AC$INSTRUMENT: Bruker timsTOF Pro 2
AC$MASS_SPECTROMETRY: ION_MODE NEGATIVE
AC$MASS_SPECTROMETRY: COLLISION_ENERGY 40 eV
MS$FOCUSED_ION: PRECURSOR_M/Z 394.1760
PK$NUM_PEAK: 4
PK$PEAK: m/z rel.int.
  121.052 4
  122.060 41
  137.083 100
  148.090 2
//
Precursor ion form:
[M+Cl]-
Which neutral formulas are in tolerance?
C17H25N7O2 (-1.0 ppm), C22H27F2NO (+1.5 ppm), C22H30FNS (-4.7 ppm), C16H32ClF2NO3 (+7.6 ppm), C12H31FN5O4P (-8.8 ppm); 35 CHNOPSFCl formulas within 10 ppm
Elemental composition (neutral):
C17H25N7O2
Assign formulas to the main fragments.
137.083 C6H9N4-, 122.060 C7H8NO-, 121.052 C5H5N4-
Functional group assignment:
urea; pyrazole; pyrimidine
In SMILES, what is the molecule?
CCn1cc(C2OCCCC2NC(=O)Nc2cnc(N(C)C)nc2)cn1
